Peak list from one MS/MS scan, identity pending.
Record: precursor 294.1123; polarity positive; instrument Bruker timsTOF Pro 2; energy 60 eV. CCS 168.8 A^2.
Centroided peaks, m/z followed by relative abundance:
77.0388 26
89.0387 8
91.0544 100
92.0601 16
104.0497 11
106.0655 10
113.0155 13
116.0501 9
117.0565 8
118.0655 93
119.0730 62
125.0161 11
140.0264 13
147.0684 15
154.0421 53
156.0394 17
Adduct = [M+H]+
Formula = C13H16ClN5O
Smiles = Cc1ccc(NC(=O)Cn2nnnc2C(C)C)c(Cl)c1
